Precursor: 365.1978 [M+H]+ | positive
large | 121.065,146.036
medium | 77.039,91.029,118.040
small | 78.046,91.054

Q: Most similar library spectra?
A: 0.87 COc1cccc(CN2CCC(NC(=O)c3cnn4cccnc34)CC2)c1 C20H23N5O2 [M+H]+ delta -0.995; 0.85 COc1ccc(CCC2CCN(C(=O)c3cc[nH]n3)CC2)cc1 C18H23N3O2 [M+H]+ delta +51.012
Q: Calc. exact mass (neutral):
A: 364.1899
Q: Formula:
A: C21H24N4O2
Q: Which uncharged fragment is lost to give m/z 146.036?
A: C14H21NO
Q: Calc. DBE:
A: 12
Q: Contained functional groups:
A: amide, methoxy, benzene ring, pyrazole, pyrimidine
Q: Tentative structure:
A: COc1ccc(C2(CNC(=O)c3cnn4cccnc34)CCCCC2)cc1
Q: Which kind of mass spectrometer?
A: Bruker timsTOF Pro 2
Q: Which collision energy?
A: 60 eV
Q: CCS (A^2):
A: 188.8
